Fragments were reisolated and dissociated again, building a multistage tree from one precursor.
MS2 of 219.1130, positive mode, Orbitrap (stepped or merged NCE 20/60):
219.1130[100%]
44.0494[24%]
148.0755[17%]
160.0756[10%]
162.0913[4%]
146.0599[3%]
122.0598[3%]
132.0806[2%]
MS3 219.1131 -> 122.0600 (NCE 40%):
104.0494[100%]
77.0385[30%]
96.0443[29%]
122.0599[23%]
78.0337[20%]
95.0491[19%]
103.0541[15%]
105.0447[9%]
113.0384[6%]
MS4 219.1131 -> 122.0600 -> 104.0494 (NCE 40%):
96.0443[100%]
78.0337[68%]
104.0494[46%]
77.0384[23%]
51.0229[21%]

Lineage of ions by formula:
C12H15N2O2+ -(C5H7NO)-> C7H8NO+ -(H2O)-> C7H6N+
Adduct: [M+H]+
Formula: C12H14N2O2
Class: Alkaloids and derivatives > Lupin alkaloids
Smiles: O=c1cccc2n1CC1CC2CN(C=O)C1
Name: N-Formylcytisine
Reported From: Spartium junceum, Maackia tashiroi, Ulex europaeus, Thermopsis lanceolata and others
